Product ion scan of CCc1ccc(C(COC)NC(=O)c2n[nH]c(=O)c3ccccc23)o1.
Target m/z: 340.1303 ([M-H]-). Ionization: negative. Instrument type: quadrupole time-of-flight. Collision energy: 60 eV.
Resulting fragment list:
102.033,167 <C7H4N->
117.045,239 <C7H5N2->
127.030,67 <C8H3N2->
145.041,1000 <C8H5N2O->
167.061,138
